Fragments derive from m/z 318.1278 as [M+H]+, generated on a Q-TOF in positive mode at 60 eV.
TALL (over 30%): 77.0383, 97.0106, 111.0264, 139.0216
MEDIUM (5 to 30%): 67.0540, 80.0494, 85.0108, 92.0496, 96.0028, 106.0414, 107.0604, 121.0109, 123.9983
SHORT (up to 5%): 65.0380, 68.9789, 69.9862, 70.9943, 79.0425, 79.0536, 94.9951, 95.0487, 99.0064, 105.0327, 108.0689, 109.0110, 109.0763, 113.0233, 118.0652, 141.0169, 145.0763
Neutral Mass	317.1198
Formula	C16H19N3O2S
Smiles	c1cc(CNC(=O)CCNC(=O)c2sccc2CC)ccn1
